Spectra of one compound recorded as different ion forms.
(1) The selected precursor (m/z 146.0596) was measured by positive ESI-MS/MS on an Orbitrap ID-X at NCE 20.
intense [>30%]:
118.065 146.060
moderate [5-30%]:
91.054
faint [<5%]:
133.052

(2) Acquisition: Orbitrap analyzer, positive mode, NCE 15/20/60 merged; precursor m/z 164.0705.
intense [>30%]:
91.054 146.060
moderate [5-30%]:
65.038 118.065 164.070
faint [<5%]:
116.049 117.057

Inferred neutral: 163.0629 from 146.0596 as [M+H-H2O]+, 163.0632 from 164.0705 as [M+H]+
Formula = C9H9NO2
Fragments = from the [M+H]+ precursor, 146.060 C9H8NO+, 118.065 C8H8N+, 91.054 C7H7+
Smiles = O=C(O)c1cccc2c1NCC2
